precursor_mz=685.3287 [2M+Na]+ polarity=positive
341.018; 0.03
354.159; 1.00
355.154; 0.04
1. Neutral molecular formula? C18H22FN3O2
2. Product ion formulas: 354.159 C18H22FN3NaO2+
3. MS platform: Bruker timsTOF Pro 2
4. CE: 40 eV
5. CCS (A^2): 242.1
